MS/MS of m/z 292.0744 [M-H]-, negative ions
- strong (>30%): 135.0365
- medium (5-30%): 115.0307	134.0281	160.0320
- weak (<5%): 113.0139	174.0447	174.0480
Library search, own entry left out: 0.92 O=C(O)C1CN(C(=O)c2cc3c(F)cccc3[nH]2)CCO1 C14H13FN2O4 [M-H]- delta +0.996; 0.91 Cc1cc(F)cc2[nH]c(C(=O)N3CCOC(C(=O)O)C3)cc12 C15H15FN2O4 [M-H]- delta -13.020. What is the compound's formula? C13H12FN3O4. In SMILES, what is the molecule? O=C(O)C1CN(C(=O)c2cc(F)cc3[nH]cnc23)CCO1. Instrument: Bruker timsTOF Pro 2. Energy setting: 60 eV. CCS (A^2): 159.6.
